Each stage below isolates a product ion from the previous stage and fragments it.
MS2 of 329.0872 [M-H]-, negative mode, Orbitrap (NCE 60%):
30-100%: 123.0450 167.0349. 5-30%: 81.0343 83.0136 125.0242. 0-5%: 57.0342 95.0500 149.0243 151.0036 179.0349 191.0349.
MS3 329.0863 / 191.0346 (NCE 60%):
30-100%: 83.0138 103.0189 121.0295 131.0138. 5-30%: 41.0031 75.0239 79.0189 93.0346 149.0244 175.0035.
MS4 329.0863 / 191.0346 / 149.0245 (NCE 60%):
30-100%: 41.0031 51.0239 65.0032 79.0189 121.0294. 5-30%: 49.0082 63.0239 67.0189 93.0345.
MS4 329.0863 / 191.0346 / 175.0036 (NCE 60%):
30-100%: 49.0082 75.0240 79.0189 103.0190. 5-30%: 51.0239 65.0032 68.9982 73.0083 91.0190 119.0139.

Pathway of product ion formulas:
C14H17O9-, minus C4H10O5 gives C10H7O4-, minus C2H2O gives C8H5O3-
C14H17O9-, minus C4H10O5 gives C10H7O4-, minus CH4 gives C9H3O4-
formula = C14H18O9
class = Organooxygen compounds / Carbohydrates and carbohydrate conjugates
np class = Polyketides; Phloroglucinols
name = Phloracetophenone 4'-O-glucoside
smiles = CC(=O)c1c(O)cc(OC2OC(CO)C(O)C(O)C2O)cc1O
